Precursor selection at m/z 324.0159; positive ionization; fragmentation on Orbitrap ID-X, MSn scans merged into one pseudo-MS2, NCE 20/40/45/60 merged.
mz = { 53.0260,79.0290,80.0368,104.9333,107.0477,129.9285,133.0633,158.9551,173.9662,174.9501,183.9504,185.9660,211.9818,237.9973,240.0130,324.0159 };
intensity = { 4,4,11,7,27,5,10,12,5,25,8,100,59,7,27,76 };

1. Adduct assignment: [M+H]+
2. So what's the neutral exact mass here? 323.0092
3. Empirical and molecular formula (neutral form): C13H14BrN3S
4. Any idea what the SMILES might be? Brc1cnc(N2CCC(c3ccsc3)CC2)nc1
